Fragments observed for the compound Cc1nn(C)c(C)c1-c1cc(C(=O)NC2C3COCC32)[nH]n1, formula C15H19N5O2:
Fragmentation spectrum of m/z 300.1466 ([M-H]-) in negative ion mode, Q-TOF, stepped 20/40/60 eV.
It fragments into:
134.0721 | 2.2 (C7H8N3-)
160.0758 | 5.3
175.0988 | 22.4 (C9H11N4-)
243.1251 | 11.7 (C13H15N4O-)
270.1364 | 72.2 (C14H16N5O-)
272.1514 | 2.4 (C14H18N5O-)
282.1353 | 3.9 (C15H16N5O-)
300.1470 | 100.0 (C15H18N5O2-)
